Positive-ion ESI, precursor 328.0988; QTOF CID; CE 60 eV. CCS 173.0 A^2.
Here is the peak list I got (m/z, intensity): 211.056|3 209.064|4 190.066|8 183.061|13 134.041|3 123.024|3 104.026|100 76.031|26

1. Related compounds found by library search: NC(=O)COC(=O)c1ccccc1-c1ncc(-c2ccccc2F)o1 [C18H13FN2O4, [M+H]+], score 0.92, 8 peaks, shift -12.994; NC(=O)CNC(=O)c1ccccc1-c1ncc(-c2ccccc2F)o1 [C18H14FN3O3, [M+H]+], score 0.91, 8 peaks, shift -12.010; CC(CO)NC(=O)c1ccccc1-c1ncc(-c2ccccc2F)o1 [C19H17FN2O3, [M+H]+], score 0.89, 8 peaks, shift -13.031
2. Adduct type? [M+H]+
3. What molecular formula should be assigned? C18H14FNO4
4. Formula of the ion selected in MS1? C18H15FNO4+
5. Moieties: ester; alcohol; benzene ring; aryl fluoride
6. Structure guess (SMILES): O=C(OCCO)c1ccccc1-c1ncc(-c2ccccc2F)o1
